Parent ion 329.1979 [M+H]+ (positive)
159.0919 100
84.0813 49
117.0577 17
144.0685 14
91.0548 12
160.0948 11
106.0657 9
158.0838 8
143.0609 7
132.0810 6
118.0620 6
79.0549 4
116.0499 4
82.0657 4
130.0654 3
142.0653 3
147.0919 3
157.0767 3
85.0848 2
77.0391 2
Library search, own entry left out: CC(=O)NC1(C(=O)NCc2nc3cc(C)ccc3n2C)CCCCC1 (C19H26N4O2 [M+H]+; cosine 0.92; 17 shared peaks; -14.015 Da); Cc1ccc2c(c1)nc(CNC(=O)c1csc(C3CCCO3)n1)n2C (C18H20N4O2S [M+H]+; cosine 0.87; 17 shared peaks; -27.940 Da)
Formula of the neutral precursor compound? C18H24N4O2
Molecular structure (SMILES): CC(=O)N1CCC(C)(C(=O)NCc2nc3cccc(C)c3n2C)C1
Instrument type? Bruker timsTOF Pro 2
Collision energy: 60 eV
Collision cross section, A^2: 176.1
